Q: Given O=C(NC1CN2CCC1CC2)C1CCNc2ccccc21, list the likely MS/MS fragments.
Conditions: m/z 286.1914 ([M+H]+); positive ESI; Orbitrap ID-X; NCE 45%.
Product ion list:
{"peakList": [[44.0494,2],[55.0541,3],[56.0494,5],[68.0493,3],[81.0697,9],[82.0649,12],[93.0697,2],[96.0554,6],[110.0962,58],[127.1227,5],[128.1068,22],[130.0650,3],[132.0806,100],[155.1177,3],[286.1915,36]]}
